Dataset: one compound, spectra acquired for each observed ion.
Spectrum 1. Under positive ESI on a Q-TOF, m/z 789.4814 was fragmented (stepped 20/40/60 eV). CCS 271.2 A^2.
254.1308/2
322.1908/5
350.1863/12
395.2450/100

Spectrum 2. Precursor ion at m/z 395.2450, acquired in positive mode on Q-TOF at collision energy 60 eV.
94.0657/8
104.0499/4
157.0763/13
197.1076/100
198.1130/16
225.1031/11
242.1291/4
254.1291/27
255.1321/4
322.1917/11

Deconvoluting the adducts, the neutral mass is 394.2371 from 789.4814 as [2M+H]+, 394.2377 from 395.2450 as [M+H]+.
Formula: C23H30N4O2. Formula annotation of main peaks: from the [2M+H]+ precursor, 395.2450 C23H31N4O2+; 350.1863 C21H24N3O2+; 322.1908 C20H24N3O+. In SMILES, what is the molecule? CN(C)C(=O)C1(CNC(=O)C2CCn3c(cnc3-c3ccccc3)C2)CCCC1.
